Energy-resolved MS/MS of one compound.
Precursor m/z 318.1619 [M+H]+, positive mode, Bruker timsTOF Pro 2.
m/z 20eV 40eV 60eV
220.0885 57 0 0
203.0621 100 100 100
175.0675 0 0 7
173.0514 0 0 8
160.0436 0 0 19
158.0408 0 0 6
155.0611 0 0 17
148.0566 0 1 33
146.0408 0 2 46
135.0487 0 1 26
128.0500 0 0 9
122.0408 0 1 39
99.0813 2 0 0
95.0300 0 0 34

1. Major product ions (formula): 220.0885 C11H11FN3O+, 203.0621 C11H8FN2O+, 160.0436 C9H5FN2+, 146.0408 C9H5FN+, 95.0300 C6H4F+
2. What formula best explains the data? C17H20FN3O2
3. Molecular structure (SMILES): Cc1cn(-c2ccc(F)cc2)nc1C(=O)NC1(C)CCOCC1
